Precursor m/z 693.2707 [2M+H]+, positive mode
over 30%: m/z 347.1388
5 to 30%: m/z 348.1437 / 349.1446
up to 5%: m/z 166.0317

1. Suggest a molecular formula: C16H21F3N2OS
2. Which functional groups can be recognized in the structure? amide; thioether; pyridine; pyrrolidine; trifluoromethyl
3. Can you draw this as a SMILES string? CSCc1cccnc1C(=O)N1C(C)CC(CC(F)(F)F)C1C
4. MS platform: Bruker timsTOF Pro 2
5. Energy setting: 20 eV
6. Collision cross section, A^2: 246.1
